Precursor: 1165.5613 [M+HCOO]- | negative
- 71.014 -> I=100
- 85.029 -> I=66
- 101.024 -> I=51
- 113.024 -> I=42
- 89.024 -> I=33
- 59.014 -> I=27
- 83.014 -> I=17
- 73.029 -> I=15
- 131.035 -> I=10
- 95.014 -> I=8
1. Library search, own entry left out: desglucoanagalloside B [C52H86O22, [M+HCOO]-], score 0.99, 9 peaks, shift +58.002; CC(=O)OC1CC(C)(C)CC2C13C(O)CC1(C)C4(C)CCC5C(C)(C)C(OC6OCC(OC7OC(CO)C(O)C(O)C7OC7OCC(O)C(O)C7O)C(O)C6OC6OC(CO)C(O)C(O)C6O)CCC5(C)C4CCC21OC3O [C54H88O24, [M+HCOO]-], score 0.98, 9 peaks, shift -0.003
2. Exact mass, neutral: 1120.5666
3. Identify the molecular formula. C54H88O24
4. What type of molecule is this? Prenol lipids / Triterpenoids
5. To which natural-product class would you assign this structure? Terpenoids > Triterpenoids
6. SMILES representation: C1(OC2C(OC3COC(OC4CCC5(C)C(CCC6(C)C5CCC57OCC8(C(O)CC65C)C(OC(C)=O)CC(C)(C)CC87)C4(C)CO)C(OC4OC(CO)C(O)C(O)C4O)C3O)OC(CO)C(O)C2O)OCC(O)C(O)C1O
7. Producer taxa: Anagallis arvensis
8. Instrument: Orbitrap ID-X
9. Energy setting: stepped or merged NCE 15/20/60
